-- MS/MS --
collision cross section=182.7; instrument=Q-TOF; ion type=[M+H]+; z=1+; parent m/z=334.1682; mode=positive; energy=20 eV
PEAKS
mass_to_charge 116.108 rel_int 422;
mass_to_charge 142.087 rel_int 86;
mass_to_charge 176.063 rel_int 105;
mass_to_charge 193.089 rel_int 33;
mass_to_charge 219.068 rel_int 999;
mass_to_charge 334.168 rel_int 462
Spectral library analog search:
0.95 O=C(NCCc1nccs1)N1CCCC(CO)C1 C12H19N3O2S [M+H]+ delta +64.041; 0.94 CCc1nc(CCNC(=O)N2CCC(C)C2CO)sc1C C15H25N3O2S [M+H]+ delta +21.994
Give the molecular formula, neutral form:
C16H20FN5O2
What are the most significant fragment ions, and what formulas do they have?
219.068 C10H8FN4O+; 176.063 C9H7FN3+; 116.108 C6H14NO+
What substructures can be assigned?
urea, benzene ring, morpholine, aryl fluoride
Structure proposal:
CC1(C)CN(C(=O)NCc2nc(-c3ccc(F)cc3)n[nH]2)CCO1
